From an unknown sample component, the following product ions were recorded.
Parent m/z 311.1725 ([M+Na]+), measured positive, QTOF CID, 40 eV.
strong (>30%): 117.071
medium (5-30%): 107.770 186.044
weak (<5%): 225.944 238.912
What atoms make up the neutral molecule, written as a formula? C17H24N2O2
Anyone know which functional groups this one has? amide, methoxy, tertiary amine, benzene ring
Canonical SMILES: C=CCNC(=O)C(C)N1CCCc2cc(OC)ccc2C1
